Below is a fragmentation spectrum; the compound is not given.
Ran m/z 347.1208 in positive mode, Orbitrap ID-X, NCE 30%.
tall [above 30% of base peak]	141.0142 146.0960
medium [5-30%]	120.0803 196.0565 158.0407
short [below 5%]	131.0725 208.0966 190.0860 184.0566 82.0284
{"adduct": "[M+H]+", "neutral_mass": "346.1129", "precursor_ion": "C18H17F2N2O3+", "fragments": "196.0565 C10H8F2NO+; 158.0407 C7H6F2NO+; 146.0960 C10H12N+; 141.0142 C7H3F2O+; 131.0725 C9H9N+; 120.0803 C8H10N+", "formula": "C18H16F2N2O3", "rdbe": "11", "groups": "amide; carbamate; benzene ring; aryl fluoride", "smiles": "Cc1ccc(N2CC(CNC(=O)c3c(F)cccc3F)OC2=O)cc1"}
